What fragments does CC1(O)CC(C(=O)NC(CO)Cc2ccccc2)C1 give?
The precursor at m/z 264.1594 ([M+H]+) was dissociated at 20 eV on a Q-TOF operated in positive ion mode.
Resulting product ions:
67.0549:7[C5H7+] 91.0542:18[C7H7+] 95.0492:58[C6H7O+] 112.0758:11[C6H10NO+] 113.0601:4[C6H9O2+] 117.0700:34[C9H9+] 134.0968:43[C9H12N+] 152.1073:53[C9H14NO+] 178.0869:5[C10H12NO2+] 228.1383:10[C15H18NO+] 229.1224:7[C15H17O2+] 246.1491:100[C15H20NO2+] 264.1604:9[C15H22NO3+]
